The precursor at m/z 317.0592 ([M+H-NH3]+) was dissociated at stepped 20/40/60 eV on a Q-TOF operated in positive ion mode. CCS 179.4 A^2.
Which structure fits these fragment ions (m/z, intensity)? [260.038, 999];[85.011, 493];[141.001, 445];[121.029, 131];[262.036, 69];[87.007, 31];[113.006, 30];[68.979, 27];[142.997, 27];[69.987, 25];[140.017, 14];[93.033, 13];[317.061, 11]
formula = C15H15N3O4S
rdbe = 10
smiles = S(C)c1ccc(C(=O)Nc2ccc(C(=O)NCC(N)=O)cc2)o1
